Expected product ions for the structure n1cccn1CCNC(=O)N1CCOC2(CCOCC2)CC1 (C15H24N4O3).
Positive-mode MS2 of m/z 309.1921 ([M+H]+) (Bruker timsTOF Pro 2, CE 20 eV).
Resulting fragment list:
138.067 100 C6H8N3O+
172.134 70 C9H18NO2+
241.155 35 C12H21N2O3+
309.193 30 C15H25N4O3+
74.061 13 C3H8NO+
211.120 3 C9H15N4O2+
199.119 3 C8H15N4O2+
112.088 3 C5H10N3+
